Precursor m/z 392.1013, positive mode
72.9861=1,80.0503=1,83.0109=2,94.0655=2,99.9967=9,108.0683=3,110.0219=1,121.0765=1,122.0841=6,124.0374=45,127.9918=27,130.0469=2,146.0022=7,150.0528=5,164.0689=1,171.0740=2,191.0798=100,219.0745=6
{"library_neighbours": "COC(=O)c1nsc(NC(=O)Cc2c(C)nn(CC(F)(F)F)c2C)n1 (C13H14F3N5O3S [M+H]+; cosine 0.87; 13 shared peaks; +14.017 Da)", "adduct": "[M+H]+", "formula": "C14H16F3N5O3S", "fragments": "191.0798 C8H10F3N2+, 127.9918 C3H2N3OS+, 99.9967 C2H2N3S+", "smiles": "CCOC(=O)c1nnc(NC(=O)Cc2c(C)nn(CC(F)(F)F)c2C)s1", "instrument": "Bruker timsTOF Pro 2", "collision_energy": "60 eV", "ccs": "189.0"}
